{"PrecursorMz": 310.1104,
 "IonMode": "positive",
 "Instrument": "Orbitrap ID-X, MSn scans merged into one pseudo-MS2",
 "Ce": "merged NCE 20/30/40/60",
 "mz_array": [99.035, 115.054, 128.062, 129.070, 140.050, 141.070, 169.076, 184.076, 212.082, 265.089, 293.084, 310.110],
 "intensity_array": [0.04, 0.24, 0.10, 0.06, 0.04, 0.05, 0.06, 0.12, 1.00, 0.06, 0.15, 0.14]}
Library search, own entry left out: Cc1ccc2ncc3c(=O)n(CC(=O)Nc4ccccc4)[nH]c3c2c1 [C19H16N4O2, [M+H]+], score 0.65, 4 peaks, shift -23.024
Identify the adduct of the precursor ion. [M+H]+
Molecular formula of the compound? C16H12FN5O
Give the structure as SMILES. CC1(c2ncncc2F)NC(=O)c2cc(-c3cn[nH]c3)ccc21
